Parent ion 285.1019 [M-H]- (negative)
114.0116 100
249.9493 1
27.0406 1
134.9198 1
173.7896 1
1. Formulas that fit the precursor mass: C13H19ClN2O3 (+2.6 ppm), C11H18N4O3S (-2.7 ppm), C11H15F5N2O (-4.5 ppm), C7H20ClN6O2P (+6.3 ppm), C8H19FN4O4S (-6.7 ppm); 32 CHNOPSFCl formulas within 10 ppm
2. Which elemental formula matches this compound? C13H19ClN2O3
3. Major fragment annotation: 114.0116 C5H5ClN-
4. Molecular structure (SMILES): c1c(Cl)cn(C)c1C(=O)NCC(CC)(CC)C(=O)O
5. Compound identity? 2-{[(4-chloro-1-methyl-1H-pyrrol-2-yl)formamido]methyl}-2-ethylbutanoic acid
6. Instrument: Bruker timsTOF Pro 2
7. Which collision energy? 60 eV
8. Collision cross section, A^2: 169.0
